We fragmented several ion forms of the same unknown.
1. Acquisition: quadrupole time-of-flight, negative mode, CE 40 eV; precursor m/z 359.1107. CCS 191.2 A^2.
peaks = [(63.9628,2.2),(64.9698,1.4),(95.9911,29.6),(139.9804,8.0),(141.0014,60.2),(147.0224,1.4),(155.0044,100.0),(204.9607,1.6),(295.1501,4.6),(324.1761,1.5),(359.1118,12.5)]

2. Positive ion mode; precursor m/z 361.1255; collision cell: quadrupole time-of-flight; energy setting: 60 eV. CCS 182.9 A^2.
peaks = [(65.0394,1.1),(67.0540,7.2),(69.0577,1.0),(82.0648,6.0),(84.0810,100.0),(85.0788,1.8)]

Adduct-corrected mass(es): 360.1180 from 359.1107 as [M-H]-, 360.1182 from 361.1255 as [M+H]+.
Question: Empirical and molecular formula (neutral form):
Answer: C15H24N2O4S2
Question: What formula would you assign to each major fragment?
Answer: from the [M-H]- precursor, 141.0014 C6H5O2S-
Question: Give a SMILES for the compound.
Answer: COC(=O)c1ccc(S(=O)(=O)NC2CCN(C(C)(C)C)CC2)s1
